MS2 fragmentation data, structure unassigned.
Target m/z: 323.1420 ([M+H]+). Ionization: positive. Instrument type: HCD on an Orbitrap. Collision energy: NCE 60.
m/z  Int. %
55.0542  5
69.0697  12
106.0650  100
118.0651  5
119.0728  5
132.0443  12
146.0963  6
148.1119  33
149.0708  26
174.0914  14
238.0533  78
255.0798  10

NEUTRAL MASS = 322.1351
PRECURSOR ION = C16H23N2O3S+
FORMULA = C16H22N2O3S
RDBE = 7
SMILES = O=C(NC1CCCC1)c1ccc(N2CCCCS2(=O)=O)cc1
